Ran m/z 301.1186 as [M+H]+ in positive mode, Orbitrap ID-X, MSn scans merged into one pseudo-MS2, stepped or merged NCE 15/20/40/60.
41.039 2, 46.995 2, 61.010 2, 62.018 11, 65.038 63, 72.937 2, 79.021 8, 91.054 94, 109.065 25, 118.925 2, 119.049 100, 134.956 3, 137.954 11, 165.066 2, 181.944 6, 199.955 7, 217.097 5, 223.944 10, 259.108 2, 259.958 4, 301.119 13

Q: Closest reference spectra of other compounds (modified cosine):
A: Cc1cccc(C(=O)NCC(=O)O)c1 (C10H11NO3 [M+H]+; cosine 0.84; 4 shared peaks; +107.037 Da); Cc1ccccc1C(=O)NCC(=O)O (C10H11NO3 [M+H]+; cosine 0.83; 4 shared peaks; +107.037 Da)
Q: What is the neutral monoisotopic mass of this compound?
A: 300.1110
Q: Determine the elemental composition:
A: C16H16N2O4
Q: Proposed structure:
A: CC(=NNC(=O)c1cccc(C)c1)c1c(O)cc(C)oc1=O
